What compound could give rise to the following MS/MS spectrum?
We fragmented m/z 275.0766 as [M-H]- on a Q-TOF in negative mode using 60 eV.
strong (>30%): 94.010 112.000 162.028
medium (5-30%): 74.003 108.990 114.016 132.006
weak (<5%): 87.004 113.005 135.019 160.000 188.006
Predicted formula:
C10H11F3N4O2
Tentative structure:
O=C(Nc1ccc(C(F)(F)F)nn1)N1CCOCC1
